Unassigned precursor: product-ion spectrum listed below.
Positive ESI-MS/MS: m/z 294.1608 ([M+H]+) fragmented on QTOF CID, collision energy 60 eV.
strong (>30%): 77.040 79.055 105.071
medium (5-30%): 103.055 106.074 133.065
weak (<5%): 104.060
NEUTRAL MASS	293.1528
PRECURSOR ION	C18H20N3O+
FRAGMENTS	133.065 C9H9O+; 105.071 C8H9+; 103.055 C8H7+; 77.040 C6H5+
DIAGNOSTIC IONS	77.040 = phenyl
FORMULA	C18H19N3O
RDBE	11
GROUPS	amide, nitrile, benzene ring, pyridine
SMILES	c1cc(C)c(C)cc1C(=O)N(CCC#N)Cc1ccccn1
